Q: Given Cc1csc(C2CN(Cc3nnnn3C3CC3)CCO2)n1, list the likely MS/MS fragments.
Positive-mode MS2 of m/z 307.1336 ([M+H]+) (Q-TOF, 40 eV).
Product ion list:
major (30-100%): 126.038. moderate (5-30%): 197.075	169.080	114.038	112.022	100.022	98.060	84.045. minor (0-5%): 167.064	138.037	73.011.
